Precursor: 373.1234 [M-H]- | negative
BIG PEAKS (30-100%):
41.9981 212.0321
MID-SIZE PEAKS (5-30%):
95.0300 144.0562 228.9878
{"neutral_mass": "374.1303", "formula": "C17H16F2N6O2", "fragments": "144.0562 C8H6N3-, 95.0300 C6H4F-, 41.9981 CNO-", "diagnostic_ions": "41.9981 = cyanate", "smiles": "Cc1nnnn1-c1cc(NC(=O)NCC(O)c2ccc(F)cc2)ccc1F", "instrument": "Orbitrap ID-X", "collision_energy": "60% (normalized)"}
